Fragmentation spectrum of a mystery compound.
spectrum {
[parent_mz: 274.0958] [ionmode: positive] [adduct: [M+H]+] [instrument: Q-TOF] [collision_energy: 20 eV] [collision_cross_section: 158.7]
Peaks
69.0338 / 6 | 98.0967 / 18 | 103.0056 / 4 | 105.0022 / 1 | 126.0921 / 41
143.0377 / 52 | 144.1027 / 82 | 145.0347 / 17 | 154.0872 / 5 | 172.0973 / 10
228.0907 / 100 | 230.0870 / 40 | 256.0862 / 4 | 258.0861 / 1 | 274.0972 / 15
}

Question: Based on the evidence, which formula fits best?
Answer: C11H16ClN3O3
Question: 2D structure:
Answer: CCC(NC(=O)C(C)(C)n1cc(Cl)cn1)C(=O)O
